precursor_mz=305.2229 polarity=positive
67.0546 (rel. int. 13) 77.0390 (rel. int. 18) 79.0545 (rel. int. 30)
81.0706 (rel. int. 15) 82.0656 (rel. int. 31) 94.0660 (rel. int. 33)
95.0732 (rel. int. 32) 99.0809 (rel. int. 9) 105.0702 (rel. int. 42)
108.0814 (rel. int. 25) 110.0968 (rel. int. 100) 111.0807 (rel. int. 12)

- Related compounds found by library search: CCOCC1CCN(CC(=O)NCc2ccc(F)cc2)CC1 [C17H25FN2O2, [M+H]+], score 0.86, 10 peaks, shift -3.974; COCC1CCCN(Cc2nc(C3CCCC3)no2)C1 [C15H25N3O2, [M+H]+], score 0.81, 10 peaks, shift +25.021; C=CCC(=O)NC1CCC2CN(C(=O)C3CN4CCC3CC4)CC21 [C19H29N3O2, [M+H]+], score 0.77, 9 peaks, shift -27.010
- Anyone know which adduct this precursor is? [M+H]+
- Which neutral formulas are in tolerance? C18H28N2O2 (+1.8 ppm), C15H29FN2O3 (-2.0 ppm), C17H33ClO2 (-4.2 ppm), C13H29ClN6 (+4.6 ppm); 9 CHNOPSFCl formulas within 10 ppm
- Candidate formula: C18H28N2O2
- Identify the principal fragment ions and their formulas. 110.0968 C7H12N+, 108.0814 C7H10N+, 105.0702 C8H9+, 95.0732 C6H9N+, 94.0660 C6H8N+, 82.0656 C5H8N+, 79.0545 C6H7+, 77.0390 C6H5+
- The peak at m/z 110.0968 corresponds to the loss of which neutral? C11H17NO2
- Fingerprint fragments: 77.0390 = phenyl
- Groups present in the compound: amide, methoxy, tertiary amine, benzene ring
- What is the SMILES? COC1CCCN(CC(=O)N(C)Cc2ccccc2C)CC1
- MS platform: Bruker timsTOF Pro 2
- Collision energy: 60 eV
- CCS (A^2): 176.3
